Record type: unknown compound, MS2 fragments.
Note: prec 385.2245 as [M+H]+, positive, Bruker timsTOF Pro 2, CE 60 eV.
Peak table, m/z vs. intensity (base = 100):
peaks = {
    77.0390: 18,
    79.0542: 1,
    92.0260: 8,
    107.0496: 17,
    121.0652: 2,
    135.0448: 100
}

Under [M+H]+, neutral M equals 385.2245 - 1.0073 = 384.2172 Da.
56 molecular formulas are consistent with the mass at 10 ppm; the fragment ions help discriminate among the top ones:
C18H29FN4O4 -0.2 ppm, 100%
C21H28N4O3 +2.8 ppm, 100%
C21H36O2S2 +4.0 ppm, 100%
C20H32O7 +6.3 ppm, 100%
Although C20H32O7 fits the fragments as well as C21H28N4O3 does, the formula is C21H28N4O3 (+2.8 ppm, RDBE 10).
Reading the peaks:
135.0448 C8H7O2+, loss of C13H22N4O; methylenedioxybenzyl or methoxybenzoyl
107.0496 C7H7O+, loss of C14H22N4O2
92.0260 C4H2N3+, loss of C17H27NO3
77.0390 C6H5+, loss of C15H24N4O3; phenyl
The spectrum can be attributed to 4-methoxy-N-{3-[1-(3-methylbutanoyl)piperidin-3-yl]-1H-pyrazol-4-yl}benzamide, C21H28N4O3, COc1ccc(C(=O)Nc2c[nH]nc2C2CCCN(C(=O)CC(C)C)C2)cc1.
